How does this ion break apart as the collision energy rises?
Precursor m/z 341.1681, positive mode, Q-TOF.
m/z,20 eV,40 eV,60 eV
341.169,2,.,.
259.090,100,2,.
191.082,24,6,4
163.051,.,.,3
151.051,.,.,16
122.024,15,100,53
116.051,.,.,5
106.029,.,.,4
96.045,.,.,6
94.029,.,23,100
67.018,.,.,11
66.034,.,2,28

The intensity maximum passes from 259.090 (C11H13F2N2O3+) at low energy to 94.029 (C5H4NO+) at high energy.
{"adduct": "[M+H]+", "formula": "C17H22F2N2O3", "smiles": "O=C(c1ccnc(OC2CCCCC2)c1)N1CCC(OC(F)F)C1"}
